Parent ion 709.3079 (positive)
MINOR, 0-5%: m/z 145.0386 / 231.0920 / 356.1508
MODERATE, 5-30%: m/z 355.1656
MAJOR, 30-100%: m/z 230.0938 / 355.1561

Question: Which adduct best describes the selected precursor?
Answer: [2M+H]+
Question: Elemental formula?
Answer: C19H19FN4O2
Question: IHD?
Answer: 12
Question: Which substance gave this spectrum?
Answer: 2-[1-(1H-1,3-benzodiazol-5-yl)-N-ethylformamido]-N-[(4-fluorophenyl)methyl]acetamide
Question: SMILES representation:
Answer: CCN(CC(=O)NCc1ccc(F)cc1)C(=O)c1ccc2[nH]cnc2c1
Question: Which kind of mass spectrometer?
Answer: Bruker timsTOF Pro 2
Question: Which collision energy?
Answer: 20 eV
Question: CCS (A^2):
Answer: 252.5
